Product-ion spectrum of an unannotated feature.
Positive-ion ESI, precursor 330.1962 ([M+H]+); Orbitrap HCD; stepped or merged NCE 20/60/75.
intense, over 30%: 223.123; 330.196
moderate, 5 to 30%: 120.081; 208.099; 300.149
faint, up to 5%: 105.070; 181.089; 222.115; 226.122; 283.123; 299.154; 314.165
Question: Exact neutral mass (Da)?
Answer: 329.1892
Question: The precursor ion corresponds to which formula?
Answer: C22H24N3+
Question: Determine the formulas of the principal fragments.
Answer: 300.149 C20H18N3+; 223.123 C15H15N2+; 208.099 C14H12N2+
Question: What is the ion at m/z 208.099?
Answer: C14H12N2+
Question: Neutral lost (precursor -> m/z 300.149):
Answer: C2H6
Question: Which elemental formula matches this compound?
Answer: C22H23N3
Question: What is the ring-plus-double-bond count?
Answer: 13
Question: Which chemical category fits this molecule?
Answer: Benzenoids > Benzene and substituted derivatives
Question: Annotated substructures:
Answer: aniline nitrogen; benzene ring
Question: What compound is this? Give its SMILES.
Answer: CC1=CC(=C(c2ccc(N)c(C)c2)c2ccc(N)c(C)c2)C=CC1=N
Question: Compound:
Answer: new fuchsin free base
